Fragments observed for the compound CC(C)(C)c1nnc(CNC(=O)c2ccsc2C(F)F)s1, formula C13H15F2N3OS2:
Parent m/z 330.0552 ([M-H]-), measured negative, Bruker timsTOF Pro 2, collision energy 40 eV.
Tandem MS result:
strong (>30%): 174.997 112.985
medium (5-30%): 290.043 [C13H12N3OS2-] 230.075 178.974 167.992 [C7H3FNOS-] 154.984 132.992 [C5H3F2S-] 92.980 [C5HS-]
weak (<5%): 262.049 206.969 [C8H3N2OS2-] 179.957 151.963 147.002 106.983 [C5HNS-]
CCS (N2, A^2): 177.3
